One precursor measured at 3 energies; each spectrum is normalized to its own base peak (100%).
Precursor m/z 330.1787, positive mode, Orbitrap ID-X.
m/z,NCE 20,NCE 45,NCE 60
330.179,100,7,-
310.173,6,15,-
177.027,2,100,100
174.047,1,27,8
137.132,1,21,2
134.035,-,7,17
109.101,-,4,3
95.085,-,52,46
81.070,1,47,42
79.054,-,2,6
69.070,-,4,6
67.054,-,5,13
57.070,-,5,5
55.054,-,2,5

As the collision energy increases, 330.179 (C16H23F3N3O+) gives way to 177.027 (C6H4F3N2O+) as the dominant ion.
Which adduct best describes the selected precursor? [M+H]+. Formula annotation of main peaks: 310.173 C16H22F2N3O+, 177.027 C6H4F3N2O+, 174.047 C6H6F2N3O+, 137.132 C10H17+, 134.035 C6H4N3O+, 95.085 C7H11+, 81.070 C6H9+, 67.054 C5H7+. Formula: C16H22F3N3O. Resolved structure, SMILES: C(F)(F)(F)c1c(C(=O)N2CC3(C)CC2CC(C)(C)C3)cnn1C. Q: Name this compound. 1,3,3-trimethyl-6-[1-methyl-5-(trifluoromethyl)-1H-pyrazole-4-carbonyl]-6-azabicyclo[3.2.1]octane.
